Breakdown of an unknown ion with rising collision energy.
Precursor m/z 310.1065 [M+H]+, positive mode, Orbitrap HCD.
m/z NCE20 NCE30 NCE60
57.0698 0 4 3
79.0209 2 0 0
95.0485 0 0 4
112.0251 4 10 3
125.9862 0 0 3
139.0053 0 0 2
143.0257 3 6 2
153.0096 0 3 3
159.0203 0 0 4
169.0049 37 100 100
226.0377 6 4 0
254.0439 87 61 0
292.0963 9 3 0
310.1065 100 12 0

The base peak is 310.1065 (C13H17ClN5O2+) when the collision energy is low and 169.0049 (C8H6ClO2+) when it is high.
FRAGMENTS	254.0439 C9H9ClN5O2+; 169.0049 C8H6ClO2+
FORMULA	C13H16ClN5O2
SMILES	CCCCn1nnc(NC(=O)c2ccc(OC)c(Cl)c2)n1
